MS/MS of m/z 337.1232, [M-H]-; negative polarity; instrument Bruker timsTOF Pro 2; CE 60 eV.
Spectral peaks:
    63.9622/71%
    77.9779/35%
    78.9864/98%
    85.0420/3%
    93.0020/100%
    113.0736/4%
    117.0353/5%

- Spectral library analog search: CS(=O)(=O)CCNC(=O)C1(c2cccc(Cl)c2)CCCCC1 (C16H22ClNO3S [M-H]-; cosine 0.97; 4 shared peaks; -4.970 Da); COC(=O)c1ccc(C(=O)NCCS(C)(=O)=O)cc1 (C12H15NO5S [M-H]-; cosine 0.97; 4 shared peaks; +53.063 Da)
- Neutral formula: C16H22N2O4S
- Which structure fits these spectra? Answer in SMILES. CS(=O)(=O)CCNC(=O)C1CCCN1C(=O)Cc1ccccc1
